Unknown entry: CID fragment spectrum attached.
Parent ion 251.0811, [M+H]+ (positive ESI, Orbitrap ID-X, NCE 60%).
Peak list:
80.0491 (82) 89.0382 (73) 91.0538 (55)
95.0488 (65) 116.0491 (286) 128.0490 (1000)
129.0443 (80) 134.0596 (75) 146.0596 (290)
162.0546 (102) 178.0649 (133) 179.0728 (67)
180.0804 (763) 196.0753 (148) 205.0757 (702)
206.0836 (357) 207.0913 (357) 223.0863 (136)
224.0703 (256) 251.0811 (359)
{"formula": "C15H10N2O2", "groups": "carboxylic acid; benzene ring; pyridine", "smiles": "c1cccc2nc(-c3cccnc3)cc(C(=O)O)c12"}
